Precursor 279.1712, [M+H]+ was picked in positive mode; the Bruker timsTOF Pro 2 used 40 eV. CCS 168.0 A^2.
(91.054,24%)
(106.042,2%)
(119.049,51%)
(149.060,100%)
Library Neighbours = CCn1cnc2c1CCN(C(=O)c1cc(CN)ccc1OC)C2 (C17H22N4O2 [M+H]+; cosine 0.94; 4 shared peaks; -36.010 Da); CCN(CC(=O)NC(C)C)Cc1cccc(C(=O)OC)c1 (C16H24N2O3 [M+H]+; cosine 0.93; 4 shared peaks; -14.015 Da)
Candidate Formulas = C15H22N2O3 (+3.2 ppm), C13H19FN6 (-5.7 ppm), C10H20F2N6O (-9.9 ppm); 14 CHNOPSFCl formulas within 10 ppm
Formula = C15H22N2O3
Fragments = 149.060 C9H9O2+, 119.049 C8H7O+, 91.054 C7H7+
Diagnostic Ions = 91.054 = benzyl/tropylium
Rdbe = 6
Groups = ester, amide, methoxy, tertiary amine, benzene ring
Smiles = CCNC(=O)CN(CC)Cc1cccc(C(=O)OC)c1
